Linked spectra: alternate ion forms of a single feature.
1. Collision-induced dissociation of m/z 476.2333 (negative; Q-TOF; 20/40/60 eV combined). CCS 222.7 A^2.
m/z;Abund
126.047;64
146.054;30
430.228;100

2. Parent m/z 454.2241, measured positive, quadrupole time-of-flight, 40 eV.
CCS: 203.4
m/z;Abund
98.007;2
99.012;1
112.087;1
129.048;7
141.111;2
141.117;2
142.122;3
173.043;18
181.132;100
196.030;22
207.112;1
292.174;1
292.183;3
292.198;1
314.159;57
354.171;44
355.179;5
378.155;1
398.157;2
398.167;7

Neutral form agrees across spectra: 431.2351 from 476.2333 as [M+HCOO]-; 431.2349 from 454.2241 as [M+Na]+.
Formula: C19H31F2N5O4
Fragments: from the [M+Na]+ precursor, 354.171 C14H23F2N5NaO2+; 196.030 C6H5F2N3NaO+; 181.132 C8H18N2NaO+; 173.043 C6H6N4NaO+
Smiles: COCC1(CNC(=O)Nc2cn(C)nc2C(F)F)CCN(C(=O)OC(C)(C)C)CC1
